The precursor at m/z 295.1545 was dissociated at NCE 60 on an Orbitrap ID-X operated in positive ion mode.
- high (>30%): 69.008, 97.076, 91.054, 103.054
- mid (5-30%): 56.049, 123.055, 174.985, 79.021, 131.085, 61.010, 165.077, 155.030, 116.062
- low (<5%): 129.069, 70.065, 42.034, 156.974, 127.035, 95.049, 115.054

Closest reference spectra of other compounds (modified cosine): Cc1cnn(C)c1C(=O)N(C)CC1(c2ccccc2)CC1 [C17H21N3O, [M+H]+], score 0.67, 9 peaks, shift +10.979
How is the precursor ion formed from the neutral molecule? [M+H]+
Monoisotopic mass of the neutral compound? 294.1481
What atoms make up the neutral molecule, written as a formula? C17H18N4O
Which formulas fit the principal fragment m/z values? 123.055 C6H7N2O+, 103.054 C8H7+, 97.076 C5H9N2+, 91.054 C7H7+, 69.008 C2HN2O+
Putative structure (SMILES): c1(-c2c(C)cnn2C)nc(C2(c3ccccc3)CCC2)no1
